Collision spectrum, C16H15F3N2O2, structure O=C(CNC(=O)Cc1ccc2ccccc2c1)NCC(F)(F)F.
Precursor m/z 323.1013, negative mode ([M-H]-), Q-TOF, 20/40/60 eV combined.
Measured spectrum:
mz: [155.044, 135.038, 303.095, 115.032, 68.997, 95.026, 167.050, 161.016, 141.071, 224.072, 323.102, 181.023]
i: [999, 468, 339, 136, 117, 97, 89, 65, 60, 50, 38, 29]
label: ["C4H6F3N2O-", "C4H5F2N2O-", "C16H13F2N2O2-", "C4H4FN2O-", "CF3-", null, "C12H7O-", "C5H3F2N2O2-", "C11H9-", "C14H10NO2-", "C16H14F3N2O2-", "C5H4F3N2O2-"]
CCS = 177.9
